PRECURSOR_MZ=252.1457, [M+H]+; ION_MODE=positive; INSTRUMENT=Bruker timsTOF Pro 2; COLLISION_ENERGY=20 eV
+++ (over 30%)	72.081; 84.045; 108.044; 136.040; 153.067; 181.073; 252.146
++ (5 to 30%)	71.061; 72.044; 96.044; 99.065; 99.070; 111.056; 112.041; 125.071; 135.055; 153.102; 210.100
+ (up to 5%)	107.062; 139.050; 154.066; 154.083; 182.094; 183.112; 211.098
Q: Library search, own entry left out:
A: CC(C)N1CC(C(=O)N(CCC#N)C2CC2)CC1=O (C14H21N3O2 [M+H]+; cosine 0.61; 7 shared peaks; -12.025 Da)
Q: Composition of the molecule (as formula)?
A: C11H17N5O2
Q: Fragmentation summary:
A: 181.073 C7H9N4O2+; 108.044 C6H6NO+; 72.081 C4H10N+
Q: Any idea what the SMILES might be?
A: CC(C)N1CC(C(=O)NCc2c[nH]nn2)CC1=O
